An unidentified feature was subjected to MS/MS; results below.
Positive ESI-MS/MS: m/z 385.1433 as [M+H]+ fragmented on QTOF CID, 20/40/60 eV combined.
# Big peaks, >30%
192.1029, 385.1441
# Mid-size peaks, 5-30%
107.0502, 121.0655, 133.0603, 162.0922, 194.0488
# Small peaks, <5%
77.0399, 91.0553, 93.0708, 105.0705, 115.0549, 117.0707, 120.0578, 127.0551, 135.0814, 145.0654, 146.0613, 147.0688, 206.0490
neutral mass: 384.1353
precursor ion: C20H22ClN4O2+
fragments: 194.0488 C9H9ClN3+; 192.1029 C11H14NO2+; 162.0922 C10H12NO+
diagnostic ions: 91.0553 = benzyl/tropylium
formula: C20H21ClN4O2
rdbe: 12
groups: phenol; tertiary amine; benzene ring; morpholine; aryl chloride
smiles: Cn1c(CN2CCOC(c3cccc(O)c3)C2)nnc1-c1ccc(Cl)cc1
name: 3-(4-{[5-(4-chlorophenyl)-4-methyl-4H-1,2,4-triazol-3-yl]methyl}morpholin-2-yl)phenol
